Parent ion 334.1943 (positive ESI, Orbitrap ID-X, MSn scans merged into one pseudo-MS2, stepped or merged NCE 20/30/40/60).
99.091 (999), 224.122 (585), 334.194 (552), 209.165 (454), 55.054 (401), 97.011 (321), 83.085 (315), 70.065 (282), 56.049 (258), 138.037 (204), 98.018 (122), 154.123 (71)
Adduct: [M+H]+
Candidate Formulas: C18H27N3OS (-1.4 ppm), C11H24FN9S (+3.2 ppm), C9H26F2N7O2P (+5.0 ppm); 14 CHNOPSFCl formulas within 5 ppm
Formula: C18H27N3OS
Smiles: O=C(CC1CCCC1)N1CCN(Cc2nc(C3CC3)cs2)CC1
